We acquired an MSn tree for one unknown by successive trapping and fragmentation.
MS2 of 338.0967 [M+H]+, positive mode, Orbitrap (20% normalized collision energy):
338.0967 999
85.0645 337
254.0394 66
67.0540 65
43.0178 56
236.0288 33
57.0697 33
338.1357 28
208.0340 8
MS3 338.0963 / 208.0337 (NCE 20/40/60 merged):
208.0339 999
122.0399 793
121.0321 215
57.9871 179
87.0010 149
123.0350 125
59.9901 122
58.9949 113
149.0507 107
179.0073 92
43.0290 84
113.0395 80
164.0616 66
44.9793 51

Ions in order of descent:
C15H17FN3O3S+, minus C6H10O3 gives C9H7FN3S+
{"formula": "C15H16FN3O3S", "smiles": "O=C(O)CSc1nnc(-c2ccc(F)cc2)n1CC1CCCO1"}
